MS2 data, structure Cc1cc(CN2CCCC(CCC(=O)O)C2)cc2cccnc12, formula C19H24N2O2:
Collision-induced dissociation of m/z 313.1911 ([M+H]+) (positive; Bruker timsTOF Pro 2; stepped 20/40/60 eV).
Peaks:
ProductMz:
117.058 128.059 154.066 156.082 313.192
rel. int.:
3 6 12 100 40
CCS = 179.0
